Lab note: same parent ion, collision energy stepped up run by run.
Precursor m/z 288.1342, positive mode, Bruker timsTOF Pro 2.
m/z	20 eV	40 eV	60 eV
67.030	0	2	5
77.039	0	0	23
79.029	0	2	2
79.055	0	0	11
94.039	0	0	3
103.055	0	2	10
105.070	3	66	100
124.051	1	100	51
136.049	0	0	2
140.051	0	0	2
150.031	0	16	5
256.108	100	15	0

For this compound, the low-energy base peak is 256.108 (C14H14N3O2+) and the high-energy base peak is 105.070 (C8H9+).
Q: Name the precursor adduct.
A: [M+H]+
Q: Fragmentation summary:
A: 256.108 C14H14N3O2+, 150.031 C6H4N3O2+, 124.051 C5H6N3O+, 105.070 C8H9+, 103.055 C8H7+, 79.055 C6H7+, 77.039 C6H5+
Q: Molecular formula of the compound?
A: C15H17N3O3
Q: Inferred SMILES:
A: COC(=O)c1cc(NC(=O)Cc2ccccc2C)n(C)n1
